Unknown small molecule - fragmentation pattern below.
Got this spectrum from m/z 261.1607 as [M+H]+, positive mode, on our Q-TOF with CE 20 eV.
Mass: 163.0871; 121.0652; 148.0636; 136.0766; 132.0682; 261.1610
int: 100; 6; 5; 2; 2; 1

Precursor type [M+H]+; M(neutral) = 261.1607 - 1.0073 = 260.1534 Da.
The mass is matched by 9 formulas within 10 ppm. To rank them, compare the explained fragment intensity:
C8H17FN8O +9.6 ppm, 98%
C15H20N2O2 +3.6 ppm, 97%
C10H21ClN6 +6.9 ppm, 2%
C8H20N8S +1.0 ppm, 0%
Parsimony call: C15H20N2O2 (+3.6 ppm, RDBE 7) beats C8H17FN8O, which covers the fragments equally but needs more heteroatom kinds.
Here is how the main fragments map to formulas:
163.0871 C9H11N2O+, loss of C6H10O
148.0636 C8H8N2O+, loss of C7H13O
121.0652 C8H9O+, loss of C7H12N2O
Fragmentation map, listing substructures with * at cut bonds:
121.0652 *Cc1cccc(OC)c1
Pretty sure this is CCC(C)Cc1nc(Cc2cccc(OC)c2)no1 - formula checks out as C15H20N2O2.
